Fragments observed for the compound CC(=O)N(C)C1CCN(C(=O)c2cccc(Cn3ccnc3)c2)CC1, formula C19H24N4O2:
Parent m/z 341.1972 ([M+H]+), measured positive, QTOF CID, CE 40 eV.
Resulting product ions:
91.0547 = 15 = C7H7+,
119.0493 = 100 = C8H7O+,
157.0763 = 3 = C10H9N2+,
158.0611 = 4 = C10H8NO+,
185.0715 = 16 = C11H9N2O+,
200.1075 = 8 = C13H14NO+
